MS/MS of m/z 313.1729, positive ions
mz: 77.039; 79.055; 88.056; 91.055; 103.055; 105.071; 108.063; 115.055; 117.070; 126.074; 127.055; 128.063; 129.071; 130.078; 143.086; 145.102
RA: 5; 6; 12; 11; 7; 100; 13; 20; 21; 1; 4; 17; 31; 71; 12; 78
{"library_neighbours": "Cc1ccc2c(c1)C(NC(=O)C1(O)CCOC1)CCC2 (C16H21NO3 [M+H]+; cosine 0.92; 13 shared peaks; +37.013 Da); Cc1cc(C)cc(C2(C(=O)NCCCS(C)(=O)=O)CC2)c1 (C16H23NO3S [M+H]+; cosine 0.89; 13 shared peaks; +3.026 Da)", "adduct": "[M+H]+", "formula": "C16H22F2N2O2", "precursor_ion": "C16H23F2N2O2+", "fragments": "108.063 C4H8F2N+, 91.055 C4H8FO+, 88.056 C4H7FN+", "name": "3-(2,2-difluoroethyl)-3-(2-hydroxyethyl)-1-(7-methyl-1,2,3,4-tetrahydronaphthalen-1-yl)urea", "smiles": "C1CCc2ccc(C)cc2C1NC(=O)N(CCO)CC(F)F", "instrument": "Bruker timsTOF Pro 2", "collision_energy": "60 eV", "ccs": "171.3"}
